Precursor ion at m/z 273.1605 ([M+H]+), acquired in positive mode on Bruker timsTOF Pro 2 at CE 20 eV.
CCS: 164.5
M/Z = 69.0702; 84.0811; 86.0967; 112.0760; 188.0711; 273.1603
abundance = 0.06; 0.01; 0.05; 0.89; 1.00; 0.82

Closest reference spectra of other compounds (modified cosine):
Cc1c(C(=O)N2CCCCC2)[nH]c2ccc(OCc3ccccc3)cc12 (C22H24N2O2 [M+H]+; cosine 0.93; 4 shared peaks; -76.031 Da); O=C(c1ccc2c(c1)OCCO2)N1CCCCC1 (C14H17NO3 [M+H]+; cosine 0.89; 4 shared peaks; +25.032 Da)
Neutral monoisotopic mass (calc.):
272.1525
Candidate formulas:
C8H22ClFN6O (+1.7 ppm), C16H20N2O2 (+2.7 ppm), C9H17FN8O (+8.4 ppm); 14 CHNOPSFCl formulas within 10 ppm
Suggest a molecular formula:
C16H20N2O2
Which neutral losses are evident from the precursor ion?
C5H11N (piperidine) to 188.0711
Translate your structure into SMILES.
COc1ccc2[nH]c(C)c(C(=O)N3CCCCC3)c2c1
What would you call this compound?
5-methoxy-2-methyl-3-(piperidine-1-carbonyl)-1H-indole
